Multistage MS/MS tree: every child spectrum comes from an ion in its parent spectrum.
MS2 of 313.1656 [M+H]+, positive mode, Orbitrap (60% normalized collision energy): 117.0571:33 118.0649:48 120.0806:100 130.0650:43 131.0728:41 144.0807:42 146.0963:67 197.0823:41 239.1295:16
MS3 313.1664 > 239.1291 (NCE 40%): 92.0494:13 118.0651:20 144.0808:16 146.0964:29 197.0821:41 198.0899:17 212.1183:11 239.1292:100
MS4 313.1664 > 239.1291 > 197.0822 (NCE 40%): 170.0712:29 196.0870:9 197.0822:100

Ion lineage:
C17H21N4O2+ -(C3H6O2)-> C14H15N4+ -(C3H6)-> C11H9N4+
What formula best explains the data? C17H20N4O2. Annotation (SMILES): CCOC(=O)c1nccc(N2CCCC(c3ccncc3)C2)n1.
